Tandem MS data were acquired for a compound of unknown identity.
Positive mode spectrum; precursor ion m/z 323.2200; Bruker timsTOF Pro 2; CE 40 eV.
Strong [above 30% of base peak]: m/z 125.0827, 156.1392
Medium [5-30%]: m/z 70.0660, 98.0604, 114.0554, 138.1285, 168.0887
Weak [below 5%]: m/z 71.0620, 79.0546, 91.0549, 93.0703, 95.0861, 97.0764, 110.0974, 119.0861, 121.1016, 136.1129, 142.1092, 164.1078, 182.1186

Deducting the [M+H]+ adduct from the precursor gives 323.2200 - 1.0073 = 322.2127 Da.
Formula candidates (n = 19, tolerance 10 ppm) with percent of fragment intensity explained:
C12H27FN6O3 -0.4 ppm, 54%
C13H31N4O3P -2.0 ppm, 52%
C15H26N6O2 +3.1 ppm, 100%
C10H24F2N10 -8.1 ppm, 70%
C20H26N4 -9.4 ppm, 70%
The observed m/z 156.1392 matches C9H18NO+, which is contained in C15H26N6O2 and absent from C20H26N4.
Final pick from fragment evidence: C15H26N6O2, at +3.1 ppm, RDBE 6.
The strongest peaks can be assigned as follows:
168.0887 C6H10N5O+, loss of C9H17NO
156.1392 C9H18NO+, loss of C6H9N5O
138.1285 C9H16N+, loss of C6H11N5O2
125.0827 C5H9N4+, loss of C10H18N2O2
121.1016 C9H13+, loss of C6H14N6O2
98.0604 C5H8NO+, loss of C10H19N5O
93.0703 C7H9+, loss of C8H18N6O2
79.0546 C6H7+, loss of C9H20N6O2
70.0660 C4H8N+, loss of C11H19N5O2; pyrrolinium (proline/pyrrolidine immonium)
Possible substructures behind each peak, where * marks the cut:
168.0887 *C(=O)NCc1nnc(N(C)C)[nH]1
156.1392 *N1CCCC1C1CCCC1O
138.1285 *C1CCCC1C1CCCN1*
125.0827 *Cc1nnc(N(C)C)[nH]1
The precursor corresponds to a C15H26N6O2 species with structure CN(C)c1nnc(CNC(=O)N2CCCC2C2CCCC2O)[nH]1.
